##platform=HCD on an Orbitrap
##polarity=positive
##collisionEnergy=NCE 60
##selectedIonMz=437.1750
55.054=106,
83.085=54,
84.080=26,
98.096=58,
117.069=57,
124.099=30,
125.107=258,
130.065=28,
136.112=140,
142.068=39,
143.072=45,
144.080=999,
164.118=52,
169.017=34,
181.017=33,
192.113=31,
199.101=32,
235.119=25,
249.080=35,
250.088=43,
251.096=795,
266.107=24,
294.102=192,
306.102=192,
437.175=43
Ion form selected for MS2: [M+H]+. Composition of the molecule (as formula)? C22H24N6O2S. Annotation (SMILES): CC1CCCN(c2nn3c(C(=O)NCCc4c[nH]c5ccccc45)cc(=O)nc3s2)C1.
